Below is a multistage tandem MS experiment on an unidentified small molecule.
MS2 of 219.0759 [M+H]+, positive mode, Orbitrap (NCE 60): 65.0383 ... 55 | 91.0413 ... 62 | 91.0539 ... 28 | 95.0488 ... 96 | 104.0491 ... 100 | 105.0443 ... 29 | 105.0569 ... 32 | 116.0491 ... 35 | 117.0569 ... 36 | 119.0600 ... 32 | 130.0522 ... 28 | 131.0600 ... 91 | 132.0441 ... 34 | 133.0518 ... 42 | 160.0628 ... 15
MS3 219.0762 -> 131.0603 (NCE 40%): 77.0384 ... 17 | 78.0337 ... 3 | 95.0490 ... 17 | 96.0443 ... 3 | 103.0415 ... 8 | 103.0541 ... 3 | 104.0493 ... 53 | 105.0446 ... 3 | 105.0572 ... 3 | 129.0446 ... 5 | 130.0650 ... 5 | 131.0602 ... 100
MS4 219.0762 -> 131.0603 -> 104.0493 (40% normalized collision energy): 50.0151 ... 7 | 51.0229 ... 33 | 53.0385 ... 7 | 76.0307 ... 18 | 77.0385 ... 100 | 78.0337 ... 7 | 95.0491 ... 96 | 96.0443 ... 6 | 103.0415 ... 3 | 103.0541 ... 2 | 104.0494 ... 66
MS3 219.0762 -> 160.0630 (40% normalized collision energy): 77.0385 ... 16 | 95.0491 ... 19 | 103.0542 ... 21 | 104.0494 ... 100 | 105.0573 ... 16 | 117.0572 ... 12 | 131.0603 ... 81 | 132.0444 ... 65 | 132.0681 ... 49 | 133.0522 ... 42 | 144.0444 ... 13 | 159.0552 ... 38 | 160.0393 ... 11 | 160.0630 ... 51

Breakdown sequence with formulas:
C11H11N2O3+ -(C3H4O3)-> C8H7N2+ -(CHN)-> C7H6N+
C11H11N2O3+ -(C2H3O2)-> C9H8N2O+
Formula	C11H10N2O3
Smiles	C(=O)(O)c1cnn(-c2ccccc2)c1OC
